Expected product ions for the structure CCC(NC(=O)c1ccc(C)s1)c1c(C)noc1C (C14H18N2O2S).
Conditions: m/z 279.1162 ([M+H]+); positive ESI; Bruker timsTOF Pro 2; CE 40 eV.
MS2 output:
	125.0062 , 100 = C6H5OS+
	96.0813 , 46 = C6H10N+
	81.0573 , 17 = C5H7N+
	138.0921 , 17 = C8H12NO+
	95.0734 , 15 = C6H9N+
	94.0658 , 13 = C6H8N+
	80.0495 , 11 = C5H6N+
	77.0389 , 11
	79.0541 , 9
	99.0271 , 8 = C5H7S+
	91.0547 , 5
	124.0221 , 4 = C6H6NS+
	110.0604 , 4 = C6H8NO+
	142.0324 , 4 = C6H8NOS+
	97.0111 , 4 = C5H5S+
